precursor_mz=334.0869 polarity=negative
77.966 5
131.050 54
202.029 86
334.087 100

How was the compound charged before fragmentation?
[M-H]-
MolecularFormula:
C15H17N3O4S
What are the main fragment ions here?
202.029 C6H8N3O3S-; 131.050 C9H7O-; 77.966 NO2S-
Does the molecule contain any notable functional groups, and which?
phenol, sulfonamide, benzene ring, pyrazole
Deduced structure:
n1cc(S(=O)(=O)NC2CCc3c(O)cccc32)c2n1CCCO2
Instrument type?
Bruker timsTOF Pro 2
Energy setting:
20 eV
Collision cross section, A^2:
168.0
